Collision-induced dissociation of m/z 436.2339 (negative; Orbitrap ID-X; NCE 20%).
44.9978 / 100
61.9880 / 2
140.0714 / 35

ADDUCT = [M+HCOO]-
CANDIDATE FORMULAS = C22H33NO5 (-0.4 ppm), C17H33F4NO4 (+2.9 ppm), C23H34FNOS (+3.0 ppm), C15H31ClFN9 (-4.6 ppm); 16 CHNOPSFCl formulas within 5 ppm
FORMULA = C22H33NO5
FRAGMENTS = 140.0714 C7H10NO2-, 44.9978 CHO2-
CLASS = Organoheterocyclic compounds / Naphthofurans
SMILES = CC(=O)NC(C(=O)OC1CCC(C)(C)C2CCC3=C(COC3=O)C12C)C(C)C
NAME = Purpuride
